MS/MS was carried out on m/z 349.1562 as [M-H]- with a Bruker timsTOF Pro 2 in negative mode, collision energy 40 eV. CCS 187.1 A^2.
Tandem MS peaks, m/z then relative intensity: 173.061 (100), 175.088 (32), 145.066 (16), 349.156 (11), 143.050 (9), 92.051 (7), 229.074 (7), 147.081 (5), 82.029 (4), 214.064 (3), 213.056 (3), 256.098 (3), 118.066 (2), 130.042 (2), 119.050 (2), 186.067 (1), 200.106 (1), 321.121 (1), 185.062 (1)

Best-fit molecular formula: C21H22N2O3. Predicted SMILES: O=C(C1CCCc2c(O)cccc21)N1CCN(c2ccccc2)C(=O)C1.
